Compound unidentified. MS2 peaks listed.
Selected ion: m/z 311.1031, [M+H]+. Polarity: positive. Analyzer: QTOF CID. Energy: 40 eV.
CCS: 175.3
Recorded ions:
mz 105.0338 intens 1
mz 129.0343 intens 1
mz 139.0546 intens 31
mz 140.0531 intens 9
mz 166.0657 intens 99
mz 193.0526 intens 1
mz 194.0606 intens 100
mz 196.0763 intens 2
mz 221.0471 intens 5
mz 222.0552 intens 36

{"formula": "C17H14N2O4", "groups": "ester; amide; methoxy; benzene ring", "smiles": "COC(=O)CNC(=O)c1ccc2noc(-c3ccccc3)c2c1"}
